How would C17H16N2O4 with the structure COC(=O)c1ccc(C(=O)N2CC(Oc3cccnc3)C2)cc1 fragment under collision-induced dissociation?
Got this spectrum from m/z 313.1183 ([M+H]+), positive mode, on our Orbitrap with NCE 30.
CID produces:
above 30% of base peak: 163.0389. 5-30%: 258.0760 218.0813 96.0443 188.0706 313.1183 176.0707 162.0549. below 5%: 57.0334 134.0600 205.0542 299.1026 96.0807.
